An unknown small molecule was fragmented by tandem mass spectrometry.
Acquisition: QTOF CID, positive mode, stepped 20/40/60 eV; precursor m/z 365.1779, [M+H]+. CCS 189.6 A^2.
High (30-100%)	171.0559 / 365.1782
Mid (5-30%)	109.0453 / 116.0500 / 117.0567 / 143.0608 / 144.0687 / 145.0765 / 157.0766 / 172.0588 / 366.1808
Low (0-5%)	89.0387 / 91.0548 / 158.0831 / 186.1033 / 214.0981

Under [M+H]+, neutral M equals 365.1779 - 1.0073 = 364.1706 Da.
Taking C21H21FN4O from the 66 candidates at 10 ppm (+1.9 ppm error, RDBE 13).
Working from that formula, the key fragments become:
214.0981 C12H12N3O+, loss of C9H10FN
171.0559 C10H7N2O+, loss of C11H15FN2
158.0831 C10H10N2+, loss of C11H12FN2O
157.0766 C10H9N2+, loss of C11H13FN2O
145.0765 C9H9N2+, loss of C12H13FN2O
144.0687 C9H8N2+, loss of C12H14FN2O
143.0608 C9H7N2+, loss of C12H15FN2O
116.0500 C8H6N+, loss of C13H16FN3O
109.0453 C7H6F+, loss of C14H16N4O; fluorobenzyl
Give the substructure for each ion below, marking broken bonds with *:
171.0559 *C(=O)c1cncn1-c1ccccc1
145.0765 *c1cncn1-c1ccccc1
144.0687 *c1cncn1-c1ccccc1
143.0608 *c1cncn1-c1ccccc1
These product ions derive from O=C(c1cncn1-c1ccccc1)N1CCN(Cc2ccccc2F)CC1, molecular formula C21H21FN4O.
